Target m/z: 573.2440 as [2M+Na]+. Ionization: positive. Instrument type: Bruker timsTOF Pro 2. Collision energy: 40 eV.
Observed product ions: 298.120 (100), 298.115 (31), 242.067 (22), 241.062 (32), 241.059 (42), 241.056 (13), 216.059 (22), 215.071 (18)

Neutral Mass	275.1270
Precursor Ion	C28H34N6NaO6+
Fragments	241.059 C11H10N2NaO3+
Formula	C14H17N3O3
Rdbe	8
Groups	amide, imide, aniline nitrogen, urea, benzene ring
Smiles	C1CN(CC(=O)NC(=O)NCC=C)c2ccccc2O1
